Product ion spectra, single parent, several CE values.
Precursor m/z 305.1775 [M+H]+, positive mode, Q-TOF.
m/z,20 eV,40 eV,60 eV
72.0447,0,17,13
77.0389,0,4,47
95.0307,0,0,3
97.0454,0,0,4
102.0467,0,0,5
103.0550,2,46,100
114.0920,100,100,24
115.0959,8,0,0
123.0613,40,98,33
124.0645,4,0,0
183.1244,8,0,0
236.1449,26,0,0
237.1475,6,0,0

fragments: 236.1449 C14H19FNO+; 123.0613 C8H8F+; 114.0920 C6H12NO+; 77.0389 C6H5+; 72.0447 C3H6NO+
formula: C16H21FN4O
smiles: CCN(C(=O)CCCn1cncn1)C(C)c1ccc(F)cc1
